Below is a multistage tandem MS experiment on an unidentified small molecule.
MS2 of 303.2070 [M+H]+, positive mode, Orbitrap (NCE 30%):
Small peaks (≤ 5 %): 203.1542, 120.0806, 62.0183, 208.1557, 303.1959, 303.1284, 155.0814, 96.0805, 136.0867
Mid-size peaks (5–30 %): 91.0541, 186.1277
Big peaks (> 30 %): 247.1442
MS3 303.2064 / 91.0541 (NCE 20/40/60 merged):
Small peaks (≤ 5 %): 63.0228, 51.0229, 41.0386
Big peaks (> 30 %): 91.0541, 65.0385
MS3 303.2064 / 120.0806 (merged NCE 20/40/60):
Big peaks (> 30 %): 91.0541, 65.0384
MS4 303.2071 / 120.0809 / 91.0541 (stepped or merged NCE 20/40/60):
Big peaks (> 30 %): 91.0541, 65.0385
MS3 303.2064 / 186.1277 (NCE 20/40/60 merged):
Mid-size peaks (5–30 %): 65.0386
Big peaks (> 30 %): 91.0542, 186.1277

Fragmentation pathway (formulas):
C18H27N2O2+, minus C11H20N2O2 gives C7H7+
C18H27N2O2+, minus C10H17NO2 gives C8H10N+, minus CH3N gives C7H7+
C18H27N2O2+, minus C5H11NO2 gives C13H16N+
Empirical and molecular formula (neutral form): C18H26N2O2. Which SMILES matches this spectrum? CC(C)(C)OC(=O)N1CCCC12CN(Cc1ccccc1)C2.
